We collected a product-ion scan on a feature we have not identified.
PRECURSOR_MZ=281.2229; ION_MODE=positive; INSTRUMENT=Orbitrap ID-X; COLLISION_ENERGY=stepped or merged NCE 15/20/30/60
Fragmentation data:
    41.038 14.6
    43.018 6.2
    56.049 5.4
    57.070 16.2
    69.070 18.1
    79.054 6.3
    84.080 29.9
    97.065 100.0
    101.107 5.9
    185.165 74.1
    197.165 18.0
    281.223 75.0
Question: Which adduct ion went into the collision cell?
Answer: [M+H]+
Question: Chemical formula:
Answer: C16H28N2O2
Question: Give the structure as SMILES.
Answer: CC(C)CC(=O)N1CCC(NC(=O)C2CC2(C)C)CC1
